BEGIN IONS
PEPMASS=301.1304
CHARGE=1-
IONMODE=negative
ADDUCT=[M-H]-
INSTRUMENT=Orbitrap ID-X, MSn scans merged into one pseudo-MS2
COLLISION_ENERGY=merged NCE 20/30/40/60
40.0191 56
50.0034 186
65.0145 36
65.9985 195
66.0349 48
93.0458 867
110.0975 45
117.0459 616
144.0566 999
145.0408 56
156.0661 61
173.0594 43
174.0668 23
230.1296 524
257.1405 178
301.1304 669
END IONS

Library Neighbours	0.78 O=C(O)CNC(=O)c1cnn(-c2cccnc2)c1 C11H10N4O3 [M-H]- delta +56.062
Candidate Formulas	C15H18N4O3 (-0.7 ppm), C15H26O2S2 (+0.8 ppm), C14H22O7 (+3.7 ppm), C10H21F3N4OS (-3.8 ppm), C12H19FN4O4 (-4.5 ppm); 17 CHNOPSFCl formulas within 5 ppm
Formula	C15H18N4O3
Neutral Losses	CO2 (carbon dioxide) to 257.1405
Groups	carboxylic acid; amide; pyridine; pyrazole
Smiles	CCC(C)C(NC(=O)c1cnn(-c2cccnc2)c1)C(=O)O
